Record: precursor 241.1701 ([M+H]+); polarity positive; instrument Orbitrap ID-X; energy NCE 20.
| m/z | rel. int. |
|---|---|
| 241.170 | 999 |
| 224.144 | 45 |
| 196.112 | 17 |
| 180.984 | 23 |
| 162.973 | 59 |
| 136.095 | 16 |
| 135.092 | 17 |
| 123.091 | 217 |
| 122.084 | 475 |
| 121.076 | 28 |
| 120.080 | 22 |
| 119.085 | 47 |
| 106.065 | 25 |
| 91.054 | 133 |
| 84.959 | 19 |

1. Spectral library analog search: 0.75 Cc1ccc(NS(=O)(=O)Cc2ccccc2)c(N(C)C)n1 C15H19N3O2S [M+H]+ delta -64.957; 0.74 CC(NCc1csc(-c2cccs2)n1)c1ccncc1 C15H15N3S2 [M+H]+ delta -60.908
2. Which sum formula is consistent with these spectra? C16H20N2
3. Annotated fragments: 123.091 C7H11N2+, 122.084 C7H10N2+, 91.054 C7H7+
4. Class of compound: Benzene and substituted derivatives / Phenylpropylamines
5. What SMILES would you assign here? Cc1ccc(NCCCc2ccccc2)c(N)c1
6. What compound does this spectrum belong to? JSH-23
